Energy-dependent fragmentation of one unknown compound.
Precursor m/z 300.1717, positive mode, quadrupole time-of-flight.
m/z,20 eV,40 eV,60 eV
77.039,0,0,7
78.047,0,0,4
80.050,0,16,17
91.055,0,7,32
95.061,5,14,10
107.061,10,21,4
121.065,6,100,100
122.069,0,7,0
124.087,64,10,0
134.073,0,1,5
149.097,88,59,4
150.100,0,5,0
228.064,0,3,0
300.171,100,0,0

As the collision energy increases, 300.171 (C17H22N3O2+) gives way to 121.065 (C8H9O+) as the dominant ion.
Adduct: [M+H]+. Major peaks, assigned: 149.097 C10H13O+; 124.087 C6H10N3+; 121.065 C8H9O+; 107.061 C6H7N2+; 95.061 C5H7N2+; 91.055 C7H7+; 80.050 C5H6N+. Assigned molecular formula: C17H21N3O2. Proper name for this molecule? 2-(4-methoxyphenyl)-1-{1H,4H,5H,6H,7H-pyrazolo[4,3-c]pyridin-5-yl}butan-1-one. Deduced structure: C(CC)(C(=O)N1CCc2[nH]ncc2C1)c1ccc(OC)cc1.
